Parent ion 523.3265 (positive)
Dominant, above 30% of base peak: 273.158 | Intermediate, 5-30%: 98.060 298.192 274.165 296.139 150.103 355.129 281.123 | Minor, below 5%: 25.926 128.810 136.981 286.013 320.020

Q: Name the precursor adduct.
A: [2M+Na]+
Q: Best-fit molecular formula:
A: C14H22N2O2
Q: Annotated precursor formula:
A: C28H44N4NaO4+
Q: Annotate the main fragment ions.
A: 273.158 C14H22N2NaO2+
Q: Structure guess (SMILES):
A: c1cc(C)c(C(C)NC(=O)NCC(C)O)c(C)c1
Q: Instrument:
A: Bruker timsTOF Pro 2
Q: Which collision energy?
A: 60 eV
Q: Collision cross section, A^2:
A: 221.0
